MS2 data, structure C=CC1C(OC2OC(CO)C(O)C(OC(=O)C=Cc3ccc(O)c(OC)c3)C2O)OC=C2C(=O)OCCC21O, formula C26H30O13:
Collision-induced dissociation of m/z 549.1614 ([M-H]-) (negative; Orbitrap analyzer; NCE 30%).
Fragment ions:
407.1319 [9] / 337.0903 [10] / 217.0496 [11] / 193.0499 [93] / 175.0397 [100] / 149.0606 [10] / 141.0192 [92] / 134.0373 [8]
